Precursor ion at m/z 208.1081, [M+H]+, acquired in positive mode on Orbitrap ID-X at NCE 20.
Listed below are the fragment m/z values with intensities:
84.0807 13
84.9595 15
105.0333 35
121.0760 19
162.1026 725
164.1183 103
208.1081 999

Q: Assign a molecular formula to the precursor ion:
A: C10H14N3O2+
Q: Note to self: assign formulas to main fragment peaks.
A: 164.1183 C9H14N3+; 162.1026 C9H12N3+
Q: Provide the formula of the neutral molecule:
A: C10H13N3O2
Q: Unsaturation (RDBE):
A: 6
Q: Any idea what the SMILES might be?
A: n1ccc(C(=O)O)nc1N1CCCCC1
